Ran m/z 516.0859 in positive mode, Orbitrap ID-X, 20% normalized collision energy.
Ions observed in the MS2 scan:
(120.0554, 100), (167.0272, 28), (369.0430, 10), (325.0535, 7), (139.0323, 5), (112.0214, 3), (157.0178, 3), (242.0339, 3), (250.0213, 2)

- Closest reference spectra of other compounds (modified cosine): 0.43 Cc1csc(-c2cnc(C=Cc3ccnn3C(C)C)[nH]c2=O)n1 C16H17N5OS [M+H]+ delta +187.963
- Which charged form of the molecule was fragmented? [M]+
- Which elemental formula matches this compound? C19H18N9O5S2+
- Which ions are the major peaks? 369.0430 C12H13N6O4S2+; 167.0272 C7H7N2OS+; 120.0554 C6H6N3+
- Functional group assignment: carboxylic acid, amide, lactam, thioether, imidazole
- Suggested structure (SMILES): CON=C(C(=O)NC1C(=O)N2C(C(=O)O)=C(C[n+]3ccn4ncccc43)CSC12)c1nsc(N)n1
- Any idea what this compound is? Cefozopran
